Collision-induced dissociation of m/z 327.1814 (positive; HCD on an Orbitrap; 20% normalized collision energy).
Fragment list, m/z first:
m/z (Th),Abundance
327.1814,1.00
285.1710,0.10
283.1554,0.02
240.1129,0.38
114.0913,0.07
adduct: [M+H]+
formula: C18H22N4O2
neutral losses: C4H9NO (morpholine) to 240.1129
name: 1-[2-methyl-4-(2-morpholin-4-ylethyl)-4H-pyrazolo[1,5-a]benzimidazol-3-yl]ethanone
smiles: N1(CCn2c3ccccc3n3nc(C)c(C(C)=O)c23)CCOCC1
